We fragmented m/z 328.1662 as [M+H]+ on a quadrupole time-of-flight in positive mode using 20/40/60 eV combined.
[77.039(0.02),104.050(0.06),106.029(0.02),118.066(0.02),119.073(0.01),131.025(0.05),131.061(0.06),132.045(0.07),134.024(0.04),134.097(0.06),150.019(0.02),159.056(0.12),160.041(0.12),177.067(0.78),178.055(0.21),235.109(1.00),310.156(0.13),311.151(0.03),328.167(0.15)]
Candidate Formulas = C12H27Cl2N5O (-1.0 ppm), C18H21N3O3 (+1.9 ppm), C12H26ClN3O5 (+8.6 ppm); 36 CHNOPSFCl formulas within 10 ppm
Formula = C18H21N3O3
Precursor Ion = C18H22N3O3+
Fragments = 235.109 C12H15N2O3+; 178.055 C12H6N2+; 177.067 C9H9N2O2+
Smiles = N(CC(C)NC(=O)c1coc2c1C(=O)NCCC2)c1ccccc1
